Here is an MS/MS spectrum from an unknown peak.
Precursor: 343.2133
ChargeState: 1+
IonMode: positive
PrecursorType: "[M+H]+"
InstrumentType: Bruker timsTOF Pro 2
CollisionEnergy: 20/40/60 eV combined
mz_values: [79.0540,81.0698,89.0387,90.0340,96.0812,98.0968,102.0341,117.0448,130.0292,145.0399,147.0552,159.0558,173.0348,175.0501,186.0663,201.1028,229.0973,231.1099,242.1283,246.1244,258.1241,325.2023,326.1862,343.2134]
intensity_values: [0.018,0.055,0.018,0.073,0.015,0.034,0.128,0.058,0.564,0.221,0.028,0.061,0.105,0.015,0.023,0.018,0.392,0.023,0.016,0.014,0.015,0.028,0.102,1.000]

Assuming [M+H]+, what neutral mass results? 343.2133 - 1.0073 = 342.2060 Da.
A 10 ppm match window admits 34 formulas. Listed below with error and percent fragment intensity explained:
C11H28ClFN8O +0.5 ppm, 67%
C12H26N10S -0.7 ppm, 52%
C19H26N4O2 +1.3 ppm, 99%
C14H27ClN8 +3.8 ppm, 87%
Unlike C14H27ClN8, C19H26N4O2 can explain m/z 325.2023, namely as C19H25N4O+.
Consensus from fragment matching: C19H26N4O2 (+1.3 ppm error, RDBE 9).
Reading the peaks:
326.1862 C19H24N3O2+, loss of ammonia (H3N)
229.0973 C13H13N2O2+, loss of C6H14N2
173.0348 C9H5N2O2+, loss of C10H22N2
145.0399 C8H5N2O+, loss of C11H22N2O
130.0292 C8H4NO+, loss of C11H23N3O
Cleavage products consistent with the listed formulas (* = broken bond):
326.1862 *CC1CC(C)N(C(=O)c2nn(CC(C)C)c(=O)c3ccccc23)C1
229.0973 *C(=O)c1nn(CC(C)C)c(=O)c2ccccc12
173.0348 *C(=O)c1nn(*)c(=O)c2ccccc12
145.0399 *c1nn(*)c(=O)c2ccccc12
Match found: C19H26N4O2 / CC(C)Cn1nc(C(=O)N2CC(CN)CC2C)c2ccccc2c1=O
